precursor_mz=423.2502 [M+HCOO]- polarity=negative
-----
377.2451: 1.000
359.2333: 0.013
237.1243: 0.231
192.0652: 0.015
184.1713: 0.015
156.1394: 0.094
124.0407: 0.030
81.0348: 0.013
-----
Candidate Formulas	C21H34N2O4 (+0.4 ppm), C21H40ClFS (-0.9 ppm), C22H30N6 (-3.2 ppm), C22H32F2N2O (+9.9 ppm); 27 CHNOPSFCl formulas within 10 ppm
Formula	C21H34N2O4
Smiles	CCC(CC(=O)N1CCC(O)(CNC(=O)c2occc2C)CC1)C(C)(C)C
Instrument	Bruker timsTOF Pro 2
Collision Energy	stepped 20/40/60 eV
Ccs	214.4
